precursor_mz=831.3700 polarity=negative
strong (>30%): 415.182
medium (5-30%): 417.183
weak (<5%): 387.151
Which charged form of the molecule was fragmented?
[2M-H]-
Which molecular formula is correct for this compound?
C21H28N4O3S
Which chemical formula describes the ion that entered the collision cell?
C42H55N8O6S2-
Instrument:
Bruker timsTOF Pro 2
Which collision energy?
stepped 20/40/60 eV
CCS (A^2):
281.7
